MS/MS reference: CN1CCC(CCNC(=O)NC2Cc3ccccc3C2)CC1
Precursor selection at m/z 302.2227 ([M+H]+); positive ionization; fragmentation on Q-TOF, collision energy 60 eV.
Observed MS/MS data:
[70.066,49] = C4H8N+
[82.066,28] = C5H8N+
[91.055,154] = C7H7+
[96.082,40] = C6H10N+
[98.097,100] = C6H12N+
[112.113,67] = C7H14N+
[115.055,300] = C9H7+
[117.071,386] = C9H9+
[126.129,999] = C8H16N+
[169.134,156] = C9H17N2O+
Collision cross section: 175.6
